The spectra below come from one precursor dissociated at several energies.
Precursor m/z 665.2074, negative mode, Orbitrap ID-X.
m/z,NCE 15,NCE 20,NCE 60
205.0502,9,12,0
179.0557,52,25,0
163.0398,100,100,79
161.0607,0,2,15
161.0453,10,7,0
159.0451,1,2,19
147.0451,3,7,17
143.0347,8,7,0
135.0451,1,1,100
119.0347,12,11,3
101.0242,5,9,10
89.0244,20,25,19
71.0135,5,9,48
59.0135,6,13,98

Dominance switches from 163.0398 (C9H7O3-) to 135.0451 (C8H7O2-) across the collision energy range.
Adduct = [M+HCOO]-
Fragments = 205.0502 C11H9O4-, 179.0557 C6H11O6-, 163.0398 C9H7O3-, 161.0607 C10H9O2-, 161.0453 C6H9O5-, 159.0451 C10H7O2-, 147.0451 C9H7O2-, 135.0451 C8H7O2-
Formula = C30H36O14
Class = Lipids and lipid-like molecules > Prenol lipids > Terpene glycosides
Smiles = CC1=CC(=O)C2(OC3OC(C)C(O)C(O)C3OC(=O)C=Cc3ccccc3)C=COC(OC3OC(CO)C(O)C(O)C3O)C12
